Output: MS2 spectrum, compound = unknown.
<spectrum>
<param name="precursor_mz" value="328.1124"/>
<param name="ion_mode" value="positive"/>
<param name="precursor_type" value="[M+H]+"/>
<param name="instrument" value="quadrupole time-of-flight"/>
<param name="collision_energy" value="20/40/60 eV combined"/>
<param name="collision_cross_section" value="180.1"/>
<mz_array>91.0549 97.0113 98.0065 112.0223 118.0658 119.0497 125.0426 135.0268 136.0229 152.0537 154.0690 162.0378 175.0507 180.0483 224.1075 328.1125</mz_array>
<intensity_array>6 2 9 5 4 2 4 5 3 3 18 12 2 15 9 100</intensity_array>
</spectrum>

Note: [M+H]+ assumed; M = 328.1124 - 1.0073 = 327.1051 Da.
formula_candidates=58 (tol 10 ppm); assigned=C17H17N3O2S; error=+3.0 ppm; rdbe=11
The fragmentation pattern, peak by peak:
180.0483 C9H10NOS+, loss of C8H8N2O
162.0378 C9H8NS+, loss of C8H10N2O2
154.0690 C8H12NS+, loss of C9H6N2O2
152.0537 C8H10NS+, loss of C9H8N2O2
135.0268 C8H7S+, loss of C9H11N3O2
118.0658 C8H8N+, loss of C9H10N2O2S
112.0223 C5H6NS+, loss of C12H12N2O2
98.0065 C4H4NS+, loss of C13H14N2O2
91.0549 C7H7+, loss of C10H11N3O2S; benzyl/tropylium
Fragment-to-structure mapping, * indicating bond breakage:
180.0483 *C(=O)c1scnc1C1CCCC1
154.0690 *c1scnc1C1CCCC1
152.0537 *c1scnc1C1CCCC1
Our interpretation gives 4-cyclopentyl-N-(3-oxo-2,3-dihydro-1H-isoindol-5-yl)-1,3-thiazole-5-carboxamide (C17H17N3O2S): O=C1NCc2ccc(NC(=O)c3scnc3C3CCCC3)cc21
